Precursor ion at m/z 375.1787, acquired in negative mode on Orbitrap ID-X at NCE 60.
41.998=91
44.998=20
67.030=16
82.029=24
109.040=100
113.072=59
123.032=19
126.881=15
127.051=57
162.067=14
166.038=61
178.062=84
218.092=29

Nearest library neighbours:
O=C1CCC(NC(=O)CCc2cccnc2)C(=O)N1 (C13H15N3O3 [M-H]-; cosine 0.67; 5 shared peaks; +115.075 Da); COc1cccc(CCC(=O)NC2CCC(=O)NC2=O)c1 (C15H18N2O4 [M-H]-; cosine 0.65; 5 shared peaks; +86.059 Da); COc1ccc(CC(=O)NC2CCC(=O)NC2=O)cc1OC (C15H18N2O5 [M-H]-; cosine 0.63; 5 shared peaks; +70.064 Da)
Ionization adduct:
[M-H]-
Which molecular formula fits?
C17H24N6O4
Product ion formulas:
178.062 C8H8N3O2-, 109.040 C5H5N2O-, 41.998 CNO-
Can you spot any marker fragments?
41.998 = cyanate
Write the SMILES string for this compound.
Cn1cncc1CC(NC(=O)C1CCC(=O)N1)C(=O)N1CCCC1C(N)=O
